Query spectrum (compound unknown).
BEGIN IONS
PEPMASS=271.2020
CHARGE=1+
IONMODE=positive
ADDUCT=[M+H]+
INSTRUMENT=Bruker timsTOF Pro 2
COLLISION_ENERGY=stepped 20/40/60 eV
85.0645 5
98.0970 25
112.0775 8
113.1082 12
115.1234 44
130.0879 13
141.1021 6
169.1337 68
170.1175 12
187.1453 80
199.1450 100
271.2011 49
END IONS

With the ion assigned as [M+H]+, the free molecule has mass 271.2020 - 1.0073 = 270.1947.
How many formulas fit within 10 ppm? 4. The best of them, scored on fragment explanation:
C14H26N2O3 +1.4 ppm, 100%
C7H23FN8O2 +7.1 ppm, 60%
C12H23FN6 -7.8 ppm, 43%
C14H26F4 -8.7 ppm, 0%
The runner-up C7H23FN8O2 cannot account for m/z 187.1453, which C14H26N2O3 explains as C9H19N2O2+.
The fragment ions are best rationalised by C14H26N2O3 (delta +1.4 ppm, RDBE 3).
Observed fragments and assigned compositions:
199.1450 C10H19N2O2+, loss of C4H8O
187.1453 C9H19N2O2+, loss of C5H8O
169.1337 C9H17N2O+, loss of C5H10O2
130.0879 C6H12NO2+, loss of C8H15NO
115.1234 C6H15N2+, loss of C8H12O3
113.1082 C6H13N2+, loss of C8H14O3
98.0970 C6H12N+, loss of C8H15NO3
Identity: 1-(3,5-dimethylpiperazin-1-yl)-3-(oxan-4-yloxy)propan-1-one, C14H26N2O3, structure CC1CN(C(=O)CCOC2CCOCC2)CC(C)N1.
